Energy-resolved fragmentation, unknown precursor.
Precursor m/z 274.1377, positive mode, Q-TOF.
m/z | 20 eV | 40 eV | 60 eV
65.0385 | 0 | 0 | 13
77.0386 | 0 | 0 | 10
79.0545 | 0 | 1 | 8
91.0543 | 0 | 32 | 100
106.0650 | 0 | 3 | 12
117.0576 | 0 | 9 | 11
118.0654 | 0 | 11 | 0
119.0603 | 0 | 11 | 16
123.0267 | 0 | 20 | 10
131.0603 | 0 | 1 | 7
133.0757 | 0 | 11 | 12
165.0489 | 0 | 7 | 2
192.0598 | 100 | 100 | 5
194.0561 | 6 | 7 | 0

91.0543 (C7H7+) becomes the base peak at high energy, while 192.0598 (C9H10N3S+) holds that role at low energy.
- What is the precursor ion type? [M+H]+
- Based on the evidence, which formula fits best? C15H19N3S
- SMILES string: Cc1ccccc1-n1cnnc1SCC1(C)CCC1
